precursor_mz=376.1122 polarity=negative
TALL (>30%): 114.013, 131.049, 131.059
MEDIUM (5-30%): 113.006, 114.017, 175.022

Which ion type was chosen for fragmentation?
[M-H]-
MONOISOTOPIC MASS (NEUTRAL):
377.1198
Predicted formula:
C21H19N3O2S
Annotated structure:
Cc1ccc2c(CSc3nnc(C)n3Cc3ccccc3)cc(=O)oc2c1
Which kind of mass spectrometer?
Bruker timsTOF Pro 2
Energy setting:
60 eV
Collision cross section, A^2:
184.3
